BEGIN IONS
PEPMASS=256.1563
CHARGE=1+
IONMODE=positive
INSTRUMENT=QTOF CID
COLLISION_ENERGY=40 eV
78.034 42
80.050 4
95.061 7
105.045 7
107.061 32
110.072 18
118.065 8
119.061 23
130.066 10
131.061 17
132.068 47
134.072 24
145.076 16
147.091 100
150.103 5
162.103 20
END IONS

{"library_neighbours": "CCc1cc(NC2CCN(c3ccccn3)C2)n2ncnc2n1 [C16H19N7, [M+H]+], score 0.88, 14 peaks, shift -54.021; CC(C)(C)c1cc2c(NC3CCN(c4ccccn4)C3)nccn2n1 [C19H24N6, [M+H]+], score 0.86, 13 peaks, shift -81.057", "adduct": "[M+H]+", "candidate_formulas": "C11H18FN5O (-2.0 ppm), C14H17N5 (+2.5 ppm), C9H23FN3O2P (-8.5 ppm), C11H23F2NOS (+8.6 ppm), C10H23ClFN3O (-9.2 ppm); 9 CHNOPSFCl formulas within 10 ppm", "formula": "C14H17N5", "precursor_ion": "C14H18N5+", "smiles": "Cc1cc(NC2CCN(c3ccccn3)C2)ncn1"}
